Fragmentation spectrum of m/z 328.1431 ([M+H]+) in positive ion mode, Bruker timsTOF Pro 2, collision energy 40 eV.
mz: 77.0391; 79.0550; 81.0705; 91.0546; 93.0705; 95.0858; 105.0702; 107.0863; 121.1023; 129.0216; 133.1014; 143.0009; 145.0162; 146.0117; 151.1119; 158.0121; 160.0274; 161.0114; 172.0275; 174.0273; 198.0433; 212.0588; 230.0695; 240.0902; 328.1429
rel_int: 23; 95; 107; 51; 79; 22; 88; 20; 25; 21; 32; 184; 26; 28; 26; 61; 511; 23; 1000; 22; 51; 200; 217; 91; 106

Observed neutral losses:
C4H8O2 (C4H8O2) to 240.0902
Q: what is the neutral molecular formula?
C15H22ClN3O3
Annotation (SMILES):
c1(N2CCCC2C2COCCC2(C)O)nc(OC)ncc1Cl
